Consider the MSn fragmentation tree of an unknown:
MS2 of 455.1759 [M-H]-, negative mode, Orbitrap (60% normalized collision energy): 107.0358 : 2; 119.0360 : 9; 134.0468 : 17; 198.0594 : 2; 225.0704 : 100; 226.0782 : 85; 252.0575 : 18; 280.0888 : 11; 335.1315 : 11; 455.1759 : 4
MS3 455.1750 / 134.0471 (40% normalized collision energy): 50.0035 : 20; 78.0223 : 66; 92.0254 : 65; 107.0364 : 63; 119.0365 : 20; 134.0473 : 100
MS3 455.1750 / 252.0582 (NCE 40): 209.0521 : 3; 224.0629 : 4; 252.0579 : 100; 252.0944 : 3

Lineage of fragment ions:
C24H20FN8O-, minus C19H16FN3O gives C5H4N5-
C24H20FN8O-, minus C10H13N5 gives C14H7FN3O-
Molecular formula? C24H21FN8O
Structural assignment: O=C(Nc1ccc2nc(-c3cccc(F)c3)[nH]c2c1)C1CCN(c2ccc3nncn3n2)CC1
